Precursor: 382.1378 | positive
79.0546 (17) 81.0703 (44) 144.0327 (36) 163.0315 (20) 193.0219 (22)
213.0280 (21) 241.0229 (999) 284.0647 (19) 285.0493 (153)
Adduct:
[M+H]+
Possible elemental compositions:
C13H21F6N3OS (-1.1 ppm), C18H18F3N3O3 (+1.3 ppm), C15H23Cl2F2N5 (+1.7 ppm); 114 CHNOPSFCl formulas within 10 ppm
MolecularFormula:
C18H18F3N3O3
Elemental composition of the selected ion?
C18H19F3N3O3+
Give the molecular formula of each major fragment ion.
285.0493 C12H8F3N2O3+, 241.0229 C10H4F3N2O2+, 81.0703 C6H9+
Identify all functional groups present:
amide, benzene ring, morpholine, trifluoromethyl
SMILES:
O=C(c1cccc(-c2noc(C(F)(F)F)n2)c1)N1CCOC2(CCCC2)C1
MS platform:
Bruker timsTOF Pro 2
Which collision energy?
40 eV
Collision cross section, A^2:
188.6
